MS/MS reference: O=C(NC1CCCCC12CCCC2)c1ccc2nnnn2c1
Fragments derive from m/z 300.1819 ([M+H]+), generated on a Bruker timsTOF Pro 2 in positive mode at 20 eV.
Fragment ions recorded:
81.070 5 C6H9+
93.070 8 C7H9+
95.061 22
107.061 37
107.086 7 C8H11+
121.040 100
133.077 22
135.117 68 C10H15+
136.051 6
138.067 20
152.144 3 C10H18N+
161.108 11
229.170 43
245.166 6
272.176 45
300.183 75 C16H22N5O+
CCS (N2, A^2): 181.2
